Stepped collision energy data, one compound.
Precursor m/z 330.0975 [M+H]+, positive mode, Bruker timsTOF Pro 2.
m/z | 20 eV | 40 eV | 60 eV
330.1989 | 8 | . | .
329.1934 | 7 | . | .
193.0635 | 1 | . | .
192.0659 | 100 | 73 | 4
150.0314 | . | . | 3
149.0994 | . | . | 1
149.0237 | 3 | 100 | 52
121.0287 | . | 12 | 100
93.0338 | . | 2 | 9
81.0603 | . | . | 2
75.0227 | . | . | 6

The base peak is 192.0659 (C10H10NO3+) when the collision energy is low and 121.0287 (C7H5O2+) when it is high.
{"fragments": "192.0659 C10H10NO3+, 149.0237 C8H5O3+, 121.0287 C7H5O2+", "formula": "C17H15NO6", "name": "4-{[2-(1,3-dioxaindan-5-yloxy)ethyl]carbamoyl}benzoic acid", "smiles": "N(CCOc1ccc2c(c1)OCO2)C(=O)c1ccc(C(=O)O)cc1"}
